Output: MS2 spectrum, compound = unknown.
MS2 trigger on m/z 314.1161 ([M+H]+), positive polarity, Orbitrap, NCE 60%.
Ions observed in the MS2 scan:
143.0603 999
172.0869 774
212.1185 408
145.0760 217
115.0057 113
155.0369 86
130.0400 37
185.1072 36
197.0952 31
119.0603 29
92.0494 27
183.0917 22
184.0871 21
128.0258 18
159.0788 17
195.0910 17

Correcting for [M+H]+, the parent compound comes out at 314.1161 - 1.0073 = 313.1088 Da.
My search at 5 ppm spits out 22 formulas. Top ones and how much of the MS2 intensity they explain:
C14H12FN7O +0.3 ppm, 81%
C16H16ClN5 -1.9 ppm, 98%
C13H19N3O4S -2.6 ppm, 84%
C11H13F2N7O2 -3.4 ppm, 82%
C13H16FN3O5 +4.6 ppm, 76%
C16H16ClN5 is favoured by the fragmentation data (-1.9 ppm; RDBE 11).
Working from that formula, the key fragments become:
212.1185 C13H14N3+, loss of C3H3ClN2
197.0952 C12H11N3+, loss of C4H6ClN2
172.0869 C10H10N3+, loss of C6H7ClN2
155.0369 C7H8ClN2+, loss of C9H9N3
145.0760 C9H9N2+, loss of C7H8ClN3
143.0603 C9H7N2+, loss of C7H10ClN3
115.0057 C4H4ClN2+, loss of C12H13N3
Answer: C16H16ClN5, Cc1nc2ccccc2nc1N1CC(Cn2cc(Cl)cn2)C1
